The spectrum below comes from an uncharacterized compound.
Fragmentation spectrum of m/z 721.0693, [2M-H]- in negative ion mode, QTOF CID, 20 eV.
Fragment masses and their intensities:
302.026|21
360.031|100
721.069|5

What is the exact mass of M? 361.0387. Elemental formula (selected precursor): C28H31Cl2N2O12S2-. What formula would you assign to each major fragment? 360.031 C14H15ClNO6S-, 302.026 C12H13ClNO4S-. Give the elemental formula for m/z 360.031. C14H15ClNO6S-. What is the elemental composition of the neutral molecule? C14H16ClNO6S. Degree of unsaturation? 7. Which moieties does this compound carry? carboxylic acid; sulfonamide; benzene ring; aryl chloride. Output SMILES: O=C(O)COc1ccc(S(=O)(=O)NCC2=CCCOC2)cc1Cl.
